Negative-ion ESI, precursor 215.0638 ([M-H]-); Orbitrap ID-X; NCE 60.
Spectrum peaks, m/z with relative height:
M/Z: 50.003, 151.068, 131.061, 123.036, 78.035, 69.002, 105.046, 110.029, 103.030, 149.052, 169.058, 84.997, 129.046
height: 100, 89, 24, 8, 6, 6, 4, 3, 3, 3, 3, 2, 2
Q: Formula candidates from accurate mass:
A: C9H10F2N2O2 (+0.2 ppm), C11H14ClFO (-3.0 ppm), C4H11ClF2N6 (+4.2 ppm); 6 CHNOPSFCl formulas within 5 ppm
Q: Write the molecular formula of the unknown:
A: C9H10F2N2O2
Q: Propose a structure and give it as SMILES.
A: O=C(O)c1c(C(F)F)nc2n1CCCC2
